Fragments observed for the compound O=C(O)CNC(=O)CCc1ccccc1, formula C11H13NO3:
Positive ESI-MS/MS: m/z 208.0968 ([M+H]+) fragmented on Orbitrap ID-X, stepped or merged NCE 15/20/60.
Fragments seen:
76.0388 (0.86) "C2H6NO2+" | 79.0539 (0.16) "C6H7+" | 91.0539 (0.33) "C7H7+" | 103.0539 (0.11) "C8H7+" | 105.0694 (1.00) "C8H9+" | 133.0643 (0.18) "C9H9O+"
